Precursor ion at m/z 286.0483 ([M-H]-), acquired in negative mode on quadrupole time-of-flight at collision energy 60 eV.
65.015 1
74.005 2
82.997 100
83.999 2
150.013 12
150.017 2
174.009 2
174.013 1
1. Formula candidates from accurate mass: C10H10FN3O6 (+0.7 ppm), C14H13N3S2 (+1.7 ppm), C8H10ClN7O3 (+7.7 ppm); 45 CHNOPSFCl formulas within 10 ppm
2. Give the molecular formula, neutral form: C14H13N3S2
3. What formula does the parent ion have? C14H12N3S2-
4. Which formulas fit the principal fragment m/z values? 150.013 C6H4N3S-, 82.997 C4H3S-
5. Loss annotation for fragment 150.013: C8H8S
6. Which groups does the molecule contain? thiophene; pyrimidine
7. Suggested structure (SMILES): c1csc(C(Nc2ncnc3sccc23)C2CC2)c1
